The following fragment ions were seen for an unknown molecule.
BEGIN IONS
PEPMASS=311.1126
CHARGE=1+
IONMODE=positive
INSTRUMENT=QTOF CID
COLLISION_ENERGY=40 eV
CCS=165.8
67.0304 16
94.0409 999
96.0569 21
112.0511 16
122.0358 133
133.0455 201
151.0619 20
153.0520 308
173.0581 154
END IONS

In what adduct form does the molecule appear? [M+H]+
What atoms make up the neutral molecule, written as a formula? C14H13F3N4O
Top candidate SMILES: FC(F)(F)c1ccc(CCNC(=O)c2nccnc2N)cc1
Putative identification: 3-amino-N-{2-[4-(trifluoromethyl)phenyl]ethyl}pyrazine-2-carboxamide
